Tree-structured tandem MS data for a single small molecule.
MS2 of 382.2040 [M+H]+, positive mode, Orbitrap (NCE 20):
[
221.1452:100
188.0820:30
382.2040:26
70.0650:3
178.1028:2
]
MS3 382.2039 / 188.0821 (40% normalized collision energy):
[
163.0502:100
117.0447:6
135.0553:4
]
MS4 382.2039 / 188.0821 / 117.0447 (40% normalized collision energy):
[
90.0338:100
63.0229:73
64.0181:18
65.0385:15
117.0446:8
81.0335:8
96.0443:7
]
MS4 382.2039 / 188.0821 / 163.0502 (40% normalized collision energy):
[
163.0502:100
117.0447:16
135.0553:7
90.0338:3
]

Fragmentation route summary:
C21H25FN5O+, minus C11H15FN2 gives C10H10N3O+, minus C3H5NO gives C7H5N2+
{"formula": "C21H24FN5O", "smiles": "CC(NC(=O)c1cn2ccccc2n1)c1cc(F)ccc1N1CCN(C)CC1"}
